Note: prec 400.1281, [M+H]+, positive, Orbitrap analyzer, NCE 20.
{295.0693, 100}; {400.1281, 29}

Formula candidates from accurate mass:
C12H25ClF3N3O4S (+0.5 ppm), C18H17F4N3O3 (+0.5 ppm), C15H27ClFN3O2S2 (-2.3 ppm), C15H18F5N3O4 (-2.3 ppm), C14H26Cl2F3NO4 (+4.3 ppm); 77 CHNOPSFCl formulas within 5 ppm
Q: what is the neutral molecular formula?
C18H17F4N3O3
Structural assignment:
NCc1cc(Oc2cccc(C(=O)N3CC(O)C(F)C3)c2)nc(C(F)(F)F)c1
